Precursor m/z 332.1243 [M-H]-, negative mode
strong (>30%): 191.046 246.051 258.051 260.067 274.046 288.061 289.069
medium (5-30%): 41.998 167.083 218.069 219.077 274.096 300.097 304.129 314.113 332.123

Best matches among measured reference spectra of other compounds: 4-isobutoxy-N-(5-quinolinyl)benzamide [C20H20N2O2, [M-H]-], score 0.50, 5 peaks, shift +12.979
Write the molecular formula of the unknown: C16H19N3O5
Note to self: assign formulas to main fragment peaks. 274.046 C12H8N3O5-; 260.067 C12H10N3O4-; 258.051 C12H8N3O4-; 246.051 C11H8N3O4-; 191.046 C9H7N2O3-
Identify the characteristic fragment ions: 41.998 = cyanate
Tentative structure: COC1=Cc2c(nc3n(c2=O)C(C)C(=O)NC3(O)C(C)C)OC=C1
Instrument: Orbitrap ID-X
Collision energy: NCE 20
